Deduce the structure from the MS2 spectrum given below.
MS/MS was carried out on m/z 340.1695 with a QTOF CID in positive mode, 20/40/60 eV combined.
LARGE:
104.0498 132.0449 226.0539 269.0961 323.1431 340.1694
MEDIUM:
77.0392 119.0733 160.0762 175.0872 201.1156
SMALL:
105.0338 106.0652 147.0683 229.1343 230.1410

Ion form [M+H]+; neutral M computed as 340.1695 - 1.0073 = 339.1622.
Taking C16H25N3O3S from the 41 candidates at 10 ppm (+1.7 ppm error, RDBE 6).
Annotated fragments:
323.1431 C16H23N2O3S+, loss of ammonia (H3N)
269.0961 C12H17N2O3S+, loss of C4H9N
226.0539 C10H12NO3S+, loss of C6H14N2
175.0872 C10H11N2O+, loss of C6H15NO2S
132.0449 C8H6NO+, loss of C8H20N2O2S
104.0498 C7H6N+, loss of C9H20N2O3S
77.0392 C6H5+, loss of C10H21N3O3S; phenyl
Everything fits N-{[4-(3,3-dimethylpiperazine-1-carbonyl)phenyl]methyl}ethane-1-sulfonamide, C16H25N3O3S, SMILES CCS(=O)(=O)NCc1ccc(C(=O)N2CCNC(C)(C)C2)cc1.
